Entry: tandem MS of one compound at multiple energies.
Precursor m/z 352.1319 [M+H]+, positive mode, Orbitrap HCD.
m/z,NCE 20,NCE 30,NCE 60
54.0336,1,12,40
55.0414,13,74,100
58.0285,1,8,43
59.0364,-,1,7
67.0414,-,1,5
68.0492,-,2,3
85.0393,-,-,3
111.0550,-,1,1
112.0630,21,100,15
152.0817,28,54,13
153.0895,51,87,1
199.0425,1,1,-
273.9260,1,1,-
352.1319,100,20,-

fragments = 153.0895 C7H11N3O+, 152.0817 C7H10N3O+, 112.0630 C5H8N2O+, 58.0285 C2H4NO+
formula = C16H21N3O4S
smiles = CCOc1ccc(S(=O)(=O)N2CCOc3c2c(C)nn3C)cc1C
